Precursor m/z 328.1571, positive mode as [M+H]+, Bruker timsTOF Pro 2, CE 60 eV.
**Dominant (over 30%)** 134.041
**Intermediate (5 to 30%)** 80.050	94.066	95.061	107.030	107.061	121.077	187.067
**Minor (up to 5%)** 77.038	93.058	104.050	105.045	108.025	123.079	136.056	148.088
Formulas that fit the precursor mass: C11H26ClN5O2S (+0.8 ppm), C17H18FN5O (+0.9 ppm), C14H27F2NOS2 (-1.2 ppm), C15H23FN3O2P (-4.2 ppm), C19H21NO4 (+8.5 ppm); 36 CHNOPSFCl formulas within 10 ppm. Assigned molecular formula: C17H18FN5O. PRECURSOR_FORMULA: C17H19FN5O+. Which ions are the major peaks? 187.067 C11H8FN2+, 134.041 C8H5FN+, 107.061 C6H7N2+, 107.030 C7H4F+, 105.045 C6H5N2+, 95.061 C5H7N2+, 94.066 C6H8N+, 80.050 C5H6N+. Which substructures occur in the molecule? amide, tertiary amine, nitrile, benzene ring, pyrrolidine, pyrazole, aryl fluoride. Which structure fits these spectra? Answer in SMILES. Cn1cc(C2CN(Cc3cc(F)ccc3C#N)CC2C(N)=O)cn1.
